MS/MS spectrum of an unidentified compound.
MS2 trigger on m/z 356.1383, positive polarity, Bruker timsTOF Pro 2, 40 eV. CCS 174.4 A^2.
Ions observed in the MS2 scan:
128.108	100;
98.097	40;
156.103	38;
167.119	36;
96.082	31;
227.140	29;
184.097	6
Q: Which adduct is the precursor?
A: [M+H]+
Q: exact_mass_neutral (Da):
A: 355.1299
Q: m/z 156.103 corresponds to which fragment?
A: C8H14NO2+
Q: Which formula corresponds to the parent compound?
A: C16H22ClN3O4
Q: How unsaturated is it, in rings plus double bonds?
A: 7
Q: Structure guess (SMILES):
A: COC1CCCCN(CC(=O)NCCOc2ncccc2Cl)C1=O
